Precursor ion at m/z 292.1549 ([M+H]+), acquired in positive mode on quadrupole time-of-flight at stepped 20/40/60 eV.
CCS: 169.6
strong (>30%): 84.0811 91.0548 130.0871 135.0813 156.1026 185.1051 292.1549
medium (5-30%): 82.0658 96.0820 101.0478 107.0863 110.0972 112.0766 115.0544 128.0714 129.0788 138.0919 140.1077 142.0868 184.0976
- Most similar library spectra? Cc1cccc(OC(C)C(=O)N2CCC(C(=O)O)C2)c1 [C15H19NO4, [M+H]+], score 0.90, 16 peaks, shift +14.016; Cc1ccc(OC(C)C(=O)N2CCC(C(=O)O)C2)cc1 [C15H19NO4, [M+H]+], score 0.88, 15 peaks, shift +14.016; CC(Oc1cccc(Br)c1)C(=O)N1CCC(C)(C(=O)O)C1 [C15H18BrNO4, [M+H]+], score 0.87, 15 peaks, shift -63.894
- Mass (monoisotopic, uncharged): 291.1471
- Candidate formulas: C16H21NO4 (+1.9 ppm), C14H23F2NOS (+2.7 ppm), C11H21F4NO3 (+6.4 ppm), C7H20F3N7S (+8.0 ppm); 17 CHNOPSFCl formulas within 10 ppm
- What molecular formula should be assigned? C16H21NO4
- Give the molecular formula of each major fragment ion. 156.1026 C8H14NO2+, 135.0813 C9H11O+, 130.0871 C6H12NO2+, 91.0548 C7H7+, 84.0811 C5H10N+
- Give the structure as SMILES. Cc1cccc(OC(C)C(=O)N2CCC(C)(C(=O)O)C2)c1
